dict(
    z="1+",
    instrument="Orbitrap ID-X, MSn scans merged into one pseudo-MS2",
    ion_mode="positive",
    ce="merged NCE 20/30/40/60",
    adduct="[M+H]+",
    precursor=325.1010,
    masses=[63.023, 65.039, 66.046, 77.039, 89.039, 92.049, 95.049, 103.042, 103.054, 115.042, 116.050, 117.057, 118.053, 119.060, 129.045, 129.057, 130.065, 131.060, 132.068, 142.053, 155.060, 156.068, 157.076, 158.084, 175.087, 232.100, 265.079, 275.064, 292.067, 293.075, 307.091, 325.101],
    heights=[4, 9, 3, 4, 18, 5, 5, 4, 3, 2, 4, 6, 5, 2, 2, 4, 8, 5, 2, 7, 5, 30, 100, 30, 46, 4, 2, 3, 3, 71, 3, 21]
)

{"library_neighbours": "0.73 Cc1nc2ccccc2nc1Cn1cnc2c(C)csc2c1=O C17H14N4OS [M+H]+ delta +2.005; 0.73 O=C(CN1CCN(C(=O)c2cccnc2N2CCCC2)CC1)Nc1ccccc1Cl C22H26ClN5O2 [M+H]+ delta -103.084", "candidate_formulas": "C14H19ClF2O4 (-0.8 ppm), C18H16N2O2S (+1.5 ppm), C9H16F4N2O6 (-2.2 ppm), C17H18ClFO3 (+2.7 ppm); 40 CHNOPSFCl formulas within 5 ppm", "formula": "C18H16N2O2S", "fragments": "293.075 C17H13N2OS+; 158.084 C10H10N2+; 157.076 C10H9N2+; 156.068 C10H8N2+; 155.060 C10H7N2+; 142.053 C9H6N2+; 95.049 C6H7O+; 89.039 C7H5+", "groups": "ester; methoxy; thioether; benzene ring", "smiles": "COC(=O)c1ccccc1SCc1nc2ccccc2nc1C", "name": "methyl 2-{[(3-methylquinoxalin-2-yl)methyl]sulfanyl}benzoate"}
